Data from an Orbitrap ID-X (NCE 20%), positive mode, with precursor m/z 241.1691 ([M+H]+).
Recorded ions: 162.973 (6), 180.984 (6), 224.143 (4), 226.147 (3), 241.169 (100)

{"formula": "C16H20N2", "fragments": "226.147 C15H18N2+; 224.143 C16H18N+", "neutral_losses": "CH3 (a methyl radical) to 226.147, H3N (ammonia) to 224.143", "class": "Benzenoids > Benzene and substituted derivatives > Biphenyls and derivatives", "name": "3,3',5,5'-Tetramethylbenzidine", "smiles": "Cc1cc(-c2cc(C)c(N)c(C)c2)cc(C)c1N"}
